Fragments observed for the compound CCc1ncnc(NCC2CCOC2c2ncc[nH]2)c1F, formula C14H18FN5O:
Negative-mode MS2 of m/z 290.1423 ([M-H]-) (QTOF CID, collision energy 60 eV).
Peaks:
strong (>30%): 107.062
medium (5-30%): 106.053 117.045 119.062 125.040
weak (<5%): 104.038 140.063
CCS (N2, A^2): 169.1
